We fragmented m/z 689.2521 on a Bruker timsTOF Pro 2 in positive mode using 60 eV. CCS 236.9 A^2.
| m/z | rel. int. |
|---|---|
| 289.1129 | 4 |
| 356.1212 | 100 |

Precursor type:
[2M+Na]+
Anyone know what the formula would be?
C17H20FN3OS
